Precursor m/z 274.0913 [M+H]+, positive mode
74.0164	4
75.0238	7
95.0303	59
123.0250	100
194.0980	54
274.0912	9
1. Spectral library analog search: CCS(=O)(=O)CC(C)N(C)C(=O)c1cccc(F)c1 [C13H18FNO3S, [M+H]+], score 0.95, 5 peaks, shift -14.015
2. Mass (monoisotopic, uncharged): 273.0835
3. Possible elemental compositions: C12H16FNO3S (+1.9 ppm), C8H15F3N3O2P (-5.0 ppm), C13H9F2N5 (+5.2 ppm), C9H15ClF3N3O (-5.7 ppm), C11H19Cl2F2N (-8.2 ppm); 25 CHNOPSFCl formulas within 10 ppm
4. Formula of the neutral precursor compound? C12H16FNO3S
5. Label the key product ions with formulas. 194.0980 C11H13FNO+, 123.0250 C7H4FO+, 95.0303 C6H4F+
6. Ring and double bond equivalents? 5
7. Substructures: amide, sulfone, benzene ring, aryl fluoride
8. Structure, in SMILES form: CC(C)(CNC(=O)c1cccc(F)c1)S(C)(=O)=O
9. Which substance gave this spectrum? 3-fluoro-N-(2-methanesulfonyl-2-methylpropyl)benzamide
10. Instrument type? Bruker timsTOF Pro 2
11. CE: 20/40/60 eV combined
12. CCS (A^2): 157.2
